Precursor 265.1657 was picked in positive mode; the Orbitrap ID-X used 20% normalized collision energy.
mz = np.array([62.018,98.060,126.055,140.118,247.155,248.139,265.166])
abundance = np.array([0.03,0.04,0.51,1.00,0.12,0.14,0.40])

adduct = [M+H]+
candidate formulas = C13H20N4O2 (-0.8 ppm), C8H21ClN8 (+2.5 ppm), C12H24O6 (+4.3 ppm); 4 CHNOPSFCl formulas within 5 ppm
formula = C13H20N4O2
smiles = CC(C)Cn1cc(NC(=O)C2CCNC(=O)C2)cn1
